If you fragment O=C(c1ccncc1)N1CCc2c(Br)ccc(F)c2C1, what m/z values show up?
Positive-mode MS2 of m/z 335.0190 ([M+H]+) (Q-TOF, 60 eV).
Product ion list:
(78.0339,4)
(79.0420,17)
(80.0499,100)
(95.0607,2)
(108.0441,2)
(123.0554,3)
(133.0451,4)
(134.0524,4)
(135.0547,3)
(148.0564,7)
(149.0633,4)
(227.9819,3)
